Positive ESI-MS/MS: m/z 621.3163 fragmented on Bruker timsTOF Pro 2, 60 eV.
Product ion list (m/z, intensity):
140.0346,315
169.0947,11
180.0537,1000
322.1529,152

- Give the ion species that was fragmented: [2M+Na]+
- Composition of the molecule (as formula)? C17H21N3O2
- What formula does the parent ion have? C34H42N6NaO4+
- Translate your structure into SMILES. CCC1(c2nc(-c3ccccc3NC(C)=O)no2)CCCC1
